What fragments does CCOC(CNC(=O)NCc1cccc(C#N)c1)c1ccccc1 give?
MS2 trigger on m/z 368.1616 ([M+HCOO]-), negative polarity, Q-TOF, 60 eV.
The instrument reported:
# ProductMz|Intensity
102.0347|0.12
116.0500|0.22
118.0664|1.00
CCS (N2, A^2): 192.9
